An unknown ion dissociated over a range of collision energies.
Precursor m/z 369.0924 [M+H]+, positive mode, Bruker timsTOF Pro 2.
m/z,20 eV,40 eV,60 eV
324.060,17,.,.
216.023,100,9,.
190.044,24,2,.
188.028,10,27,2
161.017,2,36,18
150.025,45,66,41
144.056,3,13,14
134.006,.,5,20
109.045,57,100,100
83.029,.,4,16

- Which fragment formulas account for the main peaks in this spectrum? 109.045 C7H6F+
- Give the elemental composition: C17H13FN6OS
- Resolved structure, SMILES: O=C(CSc1nc2ccccc2c2nnnn12)NCc1ccccc1F
